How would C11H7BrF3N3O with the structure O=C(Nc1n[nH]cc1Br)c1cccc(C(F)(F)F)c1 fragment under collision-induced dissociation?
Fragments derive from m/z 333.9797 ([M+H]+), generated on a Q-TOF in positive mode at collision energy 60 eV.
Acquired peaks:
high (above 30% of base peak): [145.0263 [C7H4F3+]]
mid (5-30%): [173.0214 [C8H4F3O+] 116.9339 95.0294 173.0323]
low (below 5%): [125.0199 [C7H3F2+] 209.0465]
